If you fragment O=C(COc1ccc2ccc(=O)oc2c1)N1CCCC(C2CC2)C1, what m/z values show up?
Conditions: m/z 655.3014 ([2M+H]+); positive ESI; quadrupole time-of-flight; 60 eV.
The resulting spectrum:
[
96.0810 39.9 <C6H10N+>
109.1013 14.4 <C8H13+>
112.0759 10.8 <C6H10NO+>
124.0769 9.6 <C7H10NO+>
124.1123 19.8 <C8H14N+>
126.1282 65.3 <C8H16N+>
138.0917 81.8 <C8H12NO+>
138.1279 37.5 <C9H16N+>
152.1071 23.8 <C9H14NO+>
167.1310 71.6 <C10H17NO+>
175.0395 93.5 <C10H7O3+>
203.0335 11.2 <C11H7O4+>
218.0815 32.8 <C12H12NO3+>
220.0612 10.9 <C11H10NO4+>
300.1608 45.4 <C18H22NO3+>
328.1545 100.0 <C19H22NO4+>
]
